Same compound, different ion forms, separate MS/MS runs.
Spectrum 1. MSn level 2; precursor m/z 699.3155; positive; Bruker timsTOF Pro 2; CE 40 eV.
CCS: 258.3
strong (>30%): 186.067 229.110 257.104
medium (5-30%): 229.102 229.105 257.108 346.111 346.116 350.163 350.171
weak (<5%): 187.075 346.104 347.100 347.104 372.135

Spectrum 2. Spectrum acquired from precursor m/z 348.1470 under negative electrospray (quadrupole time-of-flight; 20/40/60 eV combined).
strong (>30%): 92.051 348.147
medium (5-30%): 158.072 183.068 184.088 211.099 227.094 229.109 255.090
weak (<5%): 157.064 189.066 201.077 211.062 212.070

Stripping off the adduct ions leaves 349.1541 from 699.3155 as [2M+H]+; 349.1543 from 348.1470 as [M-H]-.
Formula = C19H19N5O2
Fragments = from the [2M+H]+ precursor, 257.104 C13H13N4O2+, 229.110 C12H13N4O+, 186.067 C10H8N3O+
Name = 2-{[3-(5-methyl-1H-1,2,4-triazol-3-yl)phenyl]formamido}-N-phenylpropanamide
Smiles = Cc1nc(-c2cccc(C(=O)NC(C)C(=O)Nc3ccccc3)c2)n[nH]1
